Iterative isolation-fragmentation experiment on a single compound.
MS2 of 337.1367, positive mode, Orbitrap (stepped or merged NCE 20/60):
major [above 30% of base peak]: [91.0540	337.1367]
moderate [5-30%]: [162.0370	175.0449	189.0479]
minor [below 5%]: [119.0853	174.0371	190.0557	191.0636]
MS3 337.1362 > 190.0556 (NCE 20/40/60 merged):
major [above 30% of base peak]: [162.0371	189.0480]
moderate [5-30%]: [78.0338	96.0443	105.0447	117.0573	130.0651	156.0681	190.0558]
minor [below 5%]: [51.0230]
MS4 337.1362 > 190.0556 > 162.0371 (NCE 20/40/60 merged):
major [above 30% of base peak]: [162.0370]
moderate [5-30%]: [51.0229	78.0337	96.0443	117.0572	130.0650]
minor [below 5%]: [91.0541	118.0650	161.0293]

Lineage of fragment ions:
C20H21N2OS+ -(C10H11O)-> C10H10N2S+ -(CH2N)-> C9H8NS+
{"adduct": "[M+H]+", "formula": "C20H20N2OS", "smiles": "CCC(C(=O)NCc1ccnc(-c2cccs2)c1)c1ccccc1"}
